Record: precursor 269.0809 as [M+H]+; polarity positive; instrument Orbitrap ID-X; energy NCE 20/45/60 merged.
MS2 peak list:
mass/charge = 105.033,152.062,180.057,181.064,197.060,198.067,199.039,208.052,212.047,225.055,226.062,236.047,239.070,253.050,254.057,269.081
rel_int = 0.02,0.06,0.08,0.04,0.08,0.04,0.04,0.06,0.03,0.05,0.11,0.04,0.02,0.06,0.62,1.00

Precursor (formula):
C16H13O4+
Which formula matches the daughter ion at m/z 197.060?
C13H9O2+
Observed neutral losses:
CH3 (a methyl radical) to 254.057
Formula:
C16H12O4
To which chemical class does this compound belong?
Benzenoids / Anthracenes
Give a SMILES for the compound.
COc1c(C)c(O)cc2c1C(=O)c1ccccc1C2=O
Name:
Rubiadin 1-methyl ether
